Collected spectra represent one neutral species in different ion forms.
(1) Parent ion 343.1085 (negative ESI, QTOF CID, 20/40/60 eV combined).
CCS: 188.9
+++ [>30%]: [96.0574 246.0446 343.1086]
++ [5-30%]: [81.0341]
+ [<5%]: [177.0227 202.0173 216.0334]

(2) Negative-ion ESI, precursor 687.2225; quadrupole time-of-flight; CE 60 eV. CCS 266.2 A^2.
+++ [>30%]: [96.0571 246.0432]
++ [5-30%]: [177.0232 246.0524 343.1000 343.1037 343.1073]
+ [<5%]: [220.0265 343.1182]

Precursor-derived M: 344.1158 from 343.1085 as [M-H]-, 344.1149 from 687.2225 as [2M-H]-.
FORMULA: C16H17ClN6O
FRAGMENTS: from the [2M-H]- precursor, 343.1073 C16H16ClN6O-, 246.0432 C12H9ClN3O-, 177.0232 C9H6ClN2-, 96.0571 C4H6N3-
SMILES: CCc1nncn1CCNC(=O)c1cc(-c2ccccc2Cl)[nH]n1
